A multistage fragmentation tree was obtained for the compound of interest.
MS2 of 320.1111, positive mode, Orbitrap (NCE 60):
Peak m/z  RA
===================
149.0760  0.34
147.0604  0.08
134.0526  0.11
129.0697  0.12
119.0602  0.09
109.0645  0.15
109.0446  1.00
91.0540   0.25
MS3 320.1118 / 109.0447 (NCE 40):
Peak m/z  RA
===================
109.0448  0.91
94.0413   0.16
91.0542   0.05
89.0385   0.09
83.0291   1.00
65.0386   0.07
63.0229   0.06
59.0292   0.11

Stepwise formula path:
C17H19FNO2S+, minus C10H13NO2S gives C7H6F+
1. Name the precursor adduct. [M+H]+
2. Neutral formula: C17H18FNO2S
3. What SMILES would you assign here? C1(c2ccc(F)cc2)CCCN1S(=O)(=O)c1ccc(C)cc1
4. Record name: Ro 67-7476
